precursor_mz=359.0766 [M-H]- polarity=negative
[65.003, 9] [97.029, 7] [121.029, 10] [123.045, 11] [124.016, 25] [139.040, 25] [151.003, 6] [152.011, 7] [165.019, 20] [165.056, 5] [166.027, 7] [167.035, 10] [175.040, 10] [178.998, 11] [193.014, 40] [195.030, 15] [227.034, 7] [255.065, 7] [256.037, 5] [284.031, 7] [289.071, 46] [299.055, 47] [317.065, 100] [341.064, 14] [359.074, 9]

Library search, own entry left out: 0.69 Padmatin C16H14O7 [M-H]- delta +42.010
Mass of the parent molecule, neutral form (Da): 360.0845
Possible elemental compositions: C18H16O8 (-1.8 ppm), C17H14F2N4OS (-4.9 ppm), C11H22ClFN4O2S2 (-5.0 ppm); 68 CHNOPSFCl formulas within 5 ppm
Formula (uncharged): C18H16O8
Q: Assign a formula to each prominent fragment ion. 317.065 C16H13O7-; 299.055 C16H11O6-; 289.071 C15H13O6-; 193.014 C9H5O5-; 124.016 C6H4O3-
Metabolite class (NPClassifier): Shikimates and Phenylpropanoids; Flavonoids; Dihydroflavonols
Top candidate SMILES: COc1cc(O)c2c(c1)OC(c1ccc(O)c(O)c1)C(OC(C)=O)C2=O
Identify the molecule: 3-O-acetylpadmatin
Instrument: Orbitrap ID-X
CE: merged NCE 15/20/60
